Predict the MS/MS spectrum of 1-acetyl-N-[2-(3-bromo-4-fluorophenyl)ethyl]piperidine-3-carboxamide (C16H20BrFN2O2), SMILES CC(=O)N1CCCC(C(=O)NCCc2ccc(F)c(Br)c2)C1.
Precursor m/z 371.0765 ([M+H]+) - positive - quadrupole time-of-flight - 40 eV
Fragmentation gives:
(200.971 8); (154.086 5); (126.092 22); (122.053 8); (112.076 100);
(84.081 38)
